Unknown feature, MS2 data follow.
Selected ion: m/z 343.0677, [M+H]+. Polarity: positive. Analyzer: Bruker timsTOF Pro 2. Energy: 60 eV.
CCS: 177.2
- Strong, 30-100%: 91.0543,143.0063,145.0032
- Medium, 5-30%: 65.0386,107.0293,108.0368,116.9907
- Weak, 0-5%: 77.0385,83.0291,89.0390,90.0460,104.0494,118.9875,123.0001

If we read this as [M+H]+, the neutral should be 343.0677 - 1.0073 = 342.0604 Da.
Taking C15H16ClFN2O2S from the 122 candidates at 10 ppm (-0.2 ppm error, RDBE 8).
Taking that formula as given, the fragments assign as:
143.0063 C7H5ClF+, loss of C8H12N2O2S
108.0368 C7H5F+, loss of C8H12ClN2O2S
107.0293 C7H4F+, loss of C8H13ClN2O2S
91.0543 C7H7+, loss of C8H10ClFN2O2S; benzyl/tropylium
Fragment-to-structure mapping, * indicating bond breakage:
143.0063 *Cc1c(F)cccc1Cl
108.0368 *Cc1c(*)cccc1F
107.0293 *Cc1c(*)cccc1F
91.0543 *Cc1cccc(*)c1
Conclusion: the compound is c1(F)cccc(Cl)c1CNCc1cccc(S(=O)(=O)NC)c1, formula C15H16ClFN2O2S.
